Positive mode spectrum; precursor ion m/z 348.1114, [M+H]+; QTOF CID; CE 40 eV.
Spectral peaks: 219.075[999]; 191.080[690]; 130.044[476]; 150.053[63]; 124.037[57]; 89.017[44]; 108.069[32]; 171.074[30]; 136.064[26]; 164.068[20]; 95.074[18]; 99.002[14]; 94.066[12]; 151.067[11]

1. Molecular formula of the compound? C13H16F3N5OS
2. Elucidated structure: Cc1nnc(N(C)C(=O)Cc2c(C)nn(CC(F)(F)F)c2C)s1
